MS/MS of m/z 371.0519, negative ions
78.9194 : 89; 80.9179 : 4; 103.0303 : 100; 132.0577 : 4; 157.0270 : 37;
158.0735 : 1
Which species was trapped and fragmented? [M-H]-. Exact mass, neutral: 372.0586. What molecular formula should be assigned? C17H17BrN4O. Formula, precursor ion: C17H16BrN4O-. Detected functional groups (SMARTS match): amide, nitrile, benzene ring, pyridine, aryl bromide. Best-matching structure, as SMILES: CC(NC(=O)CN(C)c1ccc(C#N)cn1)c1cccc(Br)c1. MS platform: Bruker timsTOF Pro 2. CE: 60 eV. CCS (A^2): 182.1.
